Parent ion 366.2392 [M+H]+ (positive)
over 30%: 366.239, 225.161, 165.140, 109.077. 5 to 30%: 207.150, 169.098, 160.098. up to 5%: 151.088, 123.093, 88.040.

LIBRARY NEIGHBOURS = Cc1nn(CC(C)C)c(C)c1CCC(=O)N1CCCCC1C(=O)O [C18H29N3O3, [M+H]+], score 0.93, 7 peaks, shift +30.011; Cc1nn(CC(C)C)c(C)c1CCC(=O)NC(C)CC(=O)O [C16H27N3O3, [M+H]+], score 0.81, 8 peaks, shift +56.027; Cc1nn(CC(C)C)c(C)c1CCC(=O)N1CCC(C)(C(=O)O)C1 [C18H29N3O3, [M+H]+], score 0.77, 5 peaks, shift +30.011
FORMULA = C19H31N3O4
RDBE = 6
GROUPS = carboxylic acid; amide; pyrazole
SMILES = Cc1nn(CC(C)C)c(C)c1CCC(=O)N(CC(=O)O)C1CCOCC1
INSTRUMENT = Bruker timsTOF Pro 2
COLLISION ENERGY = stepped 20/40/60 eV
CCS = 188.4
